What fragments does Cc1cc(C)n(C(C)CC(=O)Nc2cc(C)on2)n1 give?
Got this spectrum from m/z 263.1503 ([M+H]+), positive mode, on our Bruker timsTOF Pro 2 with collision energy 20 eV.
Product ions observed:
strong (>30%): 97.0764 165.1028 167.0821
medium (5-30%): 69.0336 99.0557 125.0715 263.1503
weak (<5%): 112.0763 122.0608 123.0920 149.0714
Ion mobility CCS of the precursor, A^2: 160.3
